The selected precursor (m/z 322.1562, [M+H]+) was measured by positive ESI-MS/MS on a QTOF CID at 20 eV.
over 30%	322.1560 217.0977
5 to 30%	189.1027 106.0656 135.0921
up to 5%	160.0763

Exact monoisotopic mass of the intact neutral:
321.1477
Which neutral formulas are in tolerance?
C11H21ClFN7O (+2.8 ppm), C10H21FN7O2P (+3.4 ppm), C19H19N3O2 (+3.7 ppm), C10H22F3N3O5 (-6.9 ppm), C9H23N9S2 (-8.9 ppm); 33 CHNOPSFCl formulas within 10 ppm
Top-ranked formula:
C19H19N3O2
Precursor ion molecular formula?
C19H20N3O2+
Write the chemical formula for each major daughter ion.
217.0977 C12H13N2O2+, 189.1027 C11H13N2O+, 135.0921 C8H11N2+, 106.0656 C7H8N+
Resolved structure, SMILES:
C(=O)(C1CC(=O)N(c2ccccc2)C1)N1CCCc2ncccc21
